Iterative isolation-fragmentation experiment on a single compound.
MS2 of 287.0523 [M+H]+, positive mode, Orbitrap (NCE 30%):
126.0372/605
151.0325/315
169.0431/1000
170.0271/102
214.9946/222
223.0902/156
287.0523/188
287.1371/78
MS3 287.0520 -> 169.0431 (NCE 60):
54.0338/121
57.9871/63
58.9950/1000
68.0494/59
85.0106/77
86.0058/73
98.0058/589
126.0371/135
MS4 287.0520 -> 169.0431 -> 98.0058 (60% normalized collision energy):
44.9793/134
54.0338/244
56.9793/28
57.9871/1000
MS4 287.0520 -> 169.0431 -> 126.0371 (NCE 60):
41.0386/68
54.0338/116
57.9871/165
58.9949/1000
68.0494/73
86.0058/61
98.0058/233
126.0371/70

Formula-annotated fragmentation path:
C11H15N2O3S2+ -(C4H6O2S)-> C7H9N2OS+ -(C3H5NO)-> C4H4NS+
C11H15N2O3S2+ -(C4H6O2S)-> C7H9N2OS+ -(CHNO)-> C6H8NS+
{"formula": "C11H14N2O3S2", "smiles": "O=C(NS(=O)(=O)C1CCC1)c1cnc(C2CC2)s1"}
